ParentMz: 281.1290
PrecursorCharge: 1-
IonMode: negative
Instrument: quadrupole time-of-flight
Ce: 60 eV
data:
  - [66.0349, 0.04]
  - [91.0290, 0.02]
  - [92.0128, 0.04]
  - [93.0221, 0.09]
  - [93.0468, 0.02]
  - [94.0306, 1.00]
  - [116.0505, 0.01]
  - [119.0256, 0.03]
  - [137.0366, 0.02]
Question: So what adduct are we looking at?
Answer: [M-H]-
Question: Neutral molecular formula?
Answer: C17H18N2O2
Question: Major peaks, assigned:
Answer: 94.0306 C5H4NO-; 93.0221 C5H3NO-; 92.0128 C5H2NO-; 66.0349 C4H4N-
Question: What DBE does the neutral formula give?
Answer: 10
Question: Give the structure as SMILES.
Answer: O=C(c1cccnc1O)N1CCCC1Cc1ccccc1
